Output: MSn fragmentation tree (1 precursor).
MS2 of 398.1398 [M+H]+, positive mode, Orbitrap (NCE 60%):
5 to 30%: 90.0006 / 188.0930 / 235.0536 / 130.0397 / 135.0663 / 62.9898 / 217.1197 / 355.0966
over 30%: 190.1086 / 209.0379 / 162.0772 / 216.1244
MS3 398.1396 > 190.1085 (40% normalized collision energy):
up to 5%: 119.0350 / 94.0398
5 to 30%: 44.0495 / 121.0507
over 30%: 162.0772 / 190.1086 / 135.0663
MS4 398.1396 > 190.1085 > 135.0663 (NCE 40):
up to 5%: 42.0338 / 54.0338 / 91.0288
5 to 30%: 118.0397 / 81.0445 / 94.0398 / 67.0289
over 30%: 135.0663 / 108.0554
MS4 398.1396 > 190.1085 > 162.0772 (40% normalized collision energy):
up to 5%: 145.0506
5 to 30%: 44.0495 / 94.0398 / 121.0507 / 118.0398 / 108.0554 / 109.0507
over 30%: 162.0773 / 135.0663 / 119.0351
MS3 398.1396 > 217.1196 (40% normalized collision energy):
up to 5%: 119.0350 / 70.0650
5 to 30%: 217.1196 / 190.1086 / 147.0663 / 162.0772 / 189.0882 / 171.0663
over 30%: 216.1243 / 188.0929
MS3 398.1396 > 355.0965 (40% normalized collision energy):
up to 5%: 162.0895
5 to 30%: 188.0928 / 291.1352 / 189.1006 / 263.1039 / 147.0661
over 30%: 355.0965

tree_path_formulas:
C18H20N7O2S+ -(C9H8N2O2S)-> C9H12N5+ -(C3H5N)-> C6H7N4+
C18H20N7O2S+ -(C9H8N2O2S)-> C9H12N5+ -(C2H4)-> C7H8N5+
C18H20N7O2S+ -(C8H7NO2S)-> C10H13N6+
C18H20N7O2S+ -(C2H5N)-> C16H15N6O2S+
FORMULA	C18H19N7O2S
SMILES	CCn1cnc2c(N3CCN(C4=NS(=O)(=O)c5ccccc54)CC3)ncnc21
